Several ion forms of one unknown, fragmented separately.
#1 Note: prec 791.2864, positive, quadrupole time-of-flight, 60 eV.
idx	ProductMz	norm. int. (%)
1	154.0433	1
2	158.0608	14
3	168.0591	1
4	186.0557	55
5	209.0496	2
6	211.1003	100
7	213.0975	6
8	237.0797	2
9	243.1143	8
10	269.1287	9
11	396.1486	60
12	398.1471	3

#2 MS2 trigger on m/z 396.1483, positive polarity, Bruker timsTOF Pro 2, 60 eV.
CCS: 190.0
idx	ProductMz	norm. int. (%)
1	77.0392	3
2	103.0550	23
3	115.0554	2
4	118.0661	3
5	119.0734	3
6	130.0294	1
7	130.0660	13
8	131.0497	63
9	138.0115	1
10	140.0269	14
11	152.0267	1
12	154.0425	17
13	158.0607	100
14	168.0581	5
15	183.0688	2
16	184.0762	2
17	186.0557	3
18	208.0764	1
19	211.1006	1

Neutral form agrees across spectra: 395.1396 from 791.2864 as [2M+H]+; 395.1410 from 396.1483 as [M+H]+.
formula	C22H22ClN3O2
fragments	from the [2M+H]+ precursor, 269.1287 C16H17N2O2+, 211.1003 C11H16ClN2+, 158.0608 C10H8NO+
smiles	O=C(Cc1cc2ccccc2c(=O)[nH]1)N1CCCN(c2ccccc2Cl)CC1
